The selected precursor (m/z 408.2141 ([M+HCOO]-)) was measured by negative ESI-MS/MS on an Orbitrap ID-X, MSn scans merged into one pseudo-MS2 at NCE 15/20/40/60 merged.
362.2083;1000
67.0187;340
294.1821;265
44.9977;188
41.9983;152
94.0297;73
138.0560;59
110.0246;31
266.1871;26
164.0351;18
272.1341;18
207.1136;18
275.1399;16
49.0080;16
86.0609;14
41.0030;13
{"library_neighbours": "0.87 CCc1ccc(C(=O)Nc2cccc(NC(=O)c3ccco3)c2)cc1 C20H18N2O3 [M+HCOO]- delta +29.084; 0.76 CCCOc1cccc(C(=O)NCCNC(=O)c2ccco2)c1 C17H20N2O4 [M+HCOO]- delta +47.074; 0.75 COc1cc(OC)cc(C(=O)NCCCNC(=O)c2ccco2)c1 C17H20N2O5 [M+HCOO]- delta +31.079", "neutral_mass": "363.2158", "formula": "C19H29N3O4", "precursor_ion": "C20H30N3O6-", "fragments": "362.2083 C19H28N3O4-, 294.1821 C15H24N3O3-, 94.0297 C5H4NO-, 67.0187 C4H3O-, 41.9983 CNO-", "neutral_losses": "CH2O2 (formic acid from the adduct) to 362.2083", "diagnostic_ions": "41.9983 = cyanate", "smiles": "CC(NC(=O)c1ccoc1)C(=O)NCC1(N2CCOCC2)CCCCC1"}
